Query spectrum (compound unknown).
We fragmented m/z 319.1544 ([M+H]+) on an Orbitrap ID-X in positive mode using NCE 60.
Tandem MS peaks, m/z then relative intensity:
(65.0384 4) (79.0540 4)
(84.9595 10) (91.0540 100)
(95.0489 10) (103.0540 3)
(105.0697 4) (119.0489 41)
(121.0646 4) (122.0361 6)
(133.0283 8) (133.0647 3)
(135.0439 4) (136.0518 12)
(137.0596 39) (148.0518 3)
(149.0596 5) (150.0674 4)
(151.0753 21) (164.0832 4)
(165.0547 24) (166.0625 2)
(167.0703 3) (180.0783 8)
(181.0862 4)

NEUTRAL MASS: 318.1467
FRAGMENTS: 180.0783 C10H12O3+, 165.0547 C9H9O3+, 151.0753 C9H11O2+, 137.0596 C8H9O2+, 136.0518 C8H8O2+, 119.0489 C8H7O+, 95.0489 C6H7O+, 91.0540 C7H7+
DIAGNOSTIC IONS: 91.0540 = benzyl/tropylium
FORMULA: C18H22O5
RDBE: 8
NP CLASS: Shikimates and Phenylpropanoids / Stilbenoids
GROUPS: phenol, methoxy, benzene ring
SMILES: COc1ccc(CCc2cc(OC)c(OC)c(OC)c2)cc1O
NAME: Erianin
REPORTED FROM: Dendrobium chrysotoxum, Dendrobium thyrsiflorum, among others
